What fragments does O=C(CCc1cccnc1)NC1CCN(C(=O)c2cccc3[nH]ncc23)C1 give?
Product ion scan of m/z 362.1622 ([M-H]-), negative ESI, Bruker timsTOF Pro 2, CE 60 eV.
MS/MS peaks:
Ion m/z: 106.067; 116.036; 117.046; 149.074; 160.049; 212.080
intensity: 11; 31; 100; 8; 9; 26
annotation: C7H8N-; C7H4N2-; C7H5N2-; C8H9N2O-; -; -
